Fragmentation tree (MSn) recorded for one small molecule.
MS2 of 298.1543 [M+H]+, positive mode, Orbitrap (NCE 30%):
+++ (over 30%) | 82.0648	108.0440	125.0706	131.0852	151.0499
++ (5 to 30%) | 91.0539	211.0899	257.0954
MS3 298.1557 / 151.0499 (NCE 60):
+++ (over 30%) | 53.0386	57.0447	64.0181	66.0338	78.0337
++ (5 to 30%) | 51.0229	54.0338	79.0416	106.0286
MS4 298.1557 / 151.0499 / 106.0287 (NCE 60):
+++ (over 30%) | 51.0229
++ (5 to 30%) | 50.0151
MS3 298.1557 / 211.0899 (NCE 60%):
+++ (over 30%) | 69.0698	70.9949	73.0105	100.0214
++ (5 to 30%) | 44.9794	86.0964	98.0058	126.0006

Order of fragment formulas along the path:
C17H20N3O2+, minus C10H13N gives C7H7N2O2+, minus CH3NO gives C6H4NO+
{"formula": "C17H19N3O2", "smiles": "c1cccc(C2CC2CNC(=O)c2cc(C(N)=O)cn2C)c1"}
